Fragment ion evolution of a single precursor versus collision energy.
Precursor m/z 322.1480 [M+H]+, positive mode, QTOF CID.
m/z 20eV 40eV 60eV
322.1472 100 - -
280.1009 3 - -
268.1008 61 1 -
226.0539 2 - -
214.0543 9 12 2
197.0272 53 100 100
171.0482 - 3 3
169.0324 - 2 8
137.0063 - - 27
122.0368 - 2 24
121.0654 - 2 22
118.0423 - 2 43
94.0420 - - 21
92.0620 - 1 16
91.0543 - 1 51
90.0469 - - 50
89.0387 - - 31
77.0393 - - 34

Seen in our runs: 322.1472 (C17H24NO3S+) tops the low-energy scan, 197.0272 (C9H9O3S+) tops the high-energy scan.
FRAGMENTS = 268.1008 C13H18NO3S+, 214.0543 C9H12NO3S+, 197.0272 C9H9O3S+, 137.0063 C7H5OS+, 121.0654 C8H9O+, 118.0423 C8H6O+, 94.0420 C6H6O+, 92.0620 C7H8+
FORMULA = C17H23NO3S
NAME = N,N-dicyclobutyl-3-methanesulfonyl-4-methylbenzamide
SMILES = Cc1ccc(C(=O)N(C2CCC2)C2CCC2)cc1S(C)(=O)=O
